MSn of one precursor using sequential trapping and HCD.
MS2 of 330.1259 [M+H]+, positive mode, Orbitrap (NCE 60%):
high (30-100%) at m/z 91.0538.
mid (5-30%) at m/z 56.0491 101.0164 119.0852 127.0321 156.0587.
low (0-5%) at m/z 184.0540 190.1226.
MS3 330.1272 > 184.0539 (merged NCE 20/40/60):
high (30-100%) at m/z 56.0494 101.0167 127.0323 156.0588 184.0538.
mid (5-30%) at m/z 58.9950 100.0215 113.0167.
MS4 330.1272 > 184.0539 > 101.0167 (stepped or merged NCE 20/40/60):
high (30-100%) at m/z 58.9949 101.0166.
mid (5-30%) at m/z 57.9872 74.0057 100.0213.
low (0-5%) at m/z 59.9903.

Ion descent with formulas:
C17H20N3O2S+ -(C10H10O)-> C7H10N3OS+ -(C4H5NO)-> C3H5N2S+
1. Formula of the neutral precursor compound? C17H19N3O2S
2. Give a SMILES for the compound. CCC(C(=O)N1CCN(c2nccs2)C(=O)C1)c1ccccc1
